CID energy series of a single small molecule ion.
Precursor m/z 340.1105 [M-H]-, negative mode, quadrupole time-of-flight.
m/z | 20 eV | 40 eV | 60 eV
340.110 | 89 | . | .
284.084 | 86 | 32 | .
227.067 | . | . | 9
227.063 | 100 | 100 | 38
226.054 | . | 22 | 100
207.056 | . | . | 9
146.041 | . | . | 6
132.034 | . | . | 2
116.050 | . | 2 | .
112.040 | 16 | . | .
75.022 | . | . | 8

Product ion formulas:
284.084 C15H11FN3O2-, 227.063 C13H8FN2O-, 112.040 C5H6NO2-
Which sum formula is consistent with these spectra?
C18H16FN3O3
What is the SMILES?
c1cc(NC(=O)CNC(=O)CC)cc2oc(-c3ccc(F)cc3)nc12
